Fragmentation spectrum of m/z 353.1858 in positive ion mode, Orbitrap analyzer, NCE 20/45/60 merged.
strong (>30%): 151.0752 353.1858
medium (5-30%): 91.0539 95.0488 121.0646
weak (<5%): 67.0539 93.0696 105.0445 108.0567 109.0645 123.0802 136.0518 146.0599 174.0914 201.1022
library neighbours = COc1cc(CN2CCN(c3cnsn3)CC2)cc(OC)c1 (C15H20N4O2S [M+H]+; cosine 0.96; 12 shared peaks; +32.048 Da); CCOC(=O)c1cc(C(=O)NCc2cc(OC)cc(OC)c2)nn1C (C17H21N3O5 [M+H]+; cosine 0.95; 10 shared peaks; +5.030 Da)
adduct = [M+H]+
formula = C21H24N2O3
smiles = COc1cc(CN2CCCC(c3nc4ccccc4o3)C2)cc(OC)c1
